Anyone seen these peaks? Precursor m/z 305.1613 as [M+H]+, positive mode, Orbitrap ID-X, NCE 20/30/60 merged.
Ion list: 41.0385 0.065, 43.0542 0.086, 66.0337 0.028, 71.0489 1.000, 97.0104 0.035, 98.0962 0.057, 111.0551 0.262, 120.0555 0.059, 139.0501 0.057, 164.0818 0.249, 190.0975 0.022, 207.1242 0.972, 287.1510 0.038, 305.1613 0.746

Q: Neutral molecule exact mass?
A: 304.1535
Q: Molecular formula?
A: C15H20N4O3
Q: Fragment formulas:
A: 207.1242 C10H15N4O+, 111.0551 C5H7N2O+, 71.0489 C4H7O+
Q: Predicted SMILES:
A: Cc1cncc(C(=O)N2CCN(C(=O)C3CCCO3)CC2)n1
